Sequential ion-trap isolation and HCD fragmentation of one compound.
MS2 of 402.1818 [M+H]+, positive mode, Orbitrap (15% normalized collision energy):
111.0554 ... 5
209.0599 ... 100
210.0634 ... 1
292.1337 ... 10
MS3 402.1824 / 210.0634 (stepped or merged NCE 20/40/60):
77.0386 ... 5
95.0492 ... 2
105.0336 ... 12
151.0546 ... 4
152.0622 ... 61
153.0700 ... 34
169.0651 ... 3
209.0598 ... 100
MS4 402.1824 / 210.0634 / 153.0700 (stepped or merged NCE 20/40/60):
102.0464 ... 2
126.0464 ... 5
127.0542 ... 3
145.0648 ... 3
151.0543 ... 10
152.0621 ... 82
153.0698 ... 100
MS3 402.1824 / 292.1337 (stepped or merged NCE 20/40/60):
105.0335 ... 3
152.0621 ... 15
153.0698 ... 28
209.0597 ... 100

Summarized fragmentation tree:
C24H24N3O3+, minus C5H6N2O gives C19H18NO2+
1. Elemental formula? C24H23N3O3
2. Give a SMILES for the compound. Cc1nccc(OC2CCN(C(=O)c3ccccc3C(=O)c3ccccc3)CC2)n1
